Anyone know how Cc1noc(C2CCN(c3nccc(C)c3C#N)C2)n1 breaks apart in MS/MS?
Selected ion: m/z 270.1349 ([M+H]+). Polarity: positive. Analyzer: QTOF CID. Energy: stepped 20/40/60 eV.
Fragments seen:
117.0460[177];146.0723[395];169.0770[116];186.1036[133];196.0878[213];214.0985[232];
270.1355[1000]
CCS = 161.8
